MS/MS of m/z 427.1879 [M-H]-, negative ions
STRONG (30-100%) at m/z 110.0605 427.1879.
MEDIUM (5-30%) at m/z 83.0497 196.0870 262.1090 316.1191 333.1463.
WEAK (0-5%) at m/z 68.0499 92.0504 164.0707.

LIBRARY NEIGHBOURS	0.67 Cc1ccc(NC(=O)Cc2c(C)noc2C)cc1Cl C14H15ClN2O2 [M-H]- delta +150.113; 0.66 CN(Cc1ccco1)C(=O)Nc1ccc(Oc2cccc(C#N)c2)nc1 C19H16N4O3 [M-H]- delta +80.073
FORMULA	C24H24N6O2
FRAGMENTS	333.1463 C18H17N6O-, 316.1191 C18H14N5O-, 262.1090 C15H12N5-, 110.0605 C6H8NO-, 92.0504 C6H6N-, 83.0497 C5H7O-, 68.0499 C4H6N-
SMILES	Cc1ccc(CNC(=O)CCc2nnc3c4cc(-c5ccc(C)c(C)c5)nn4ccn23)o1
INSTRUMENT	Orbitrap ID-X
COLLISION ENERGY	merged NCE 20/30/60
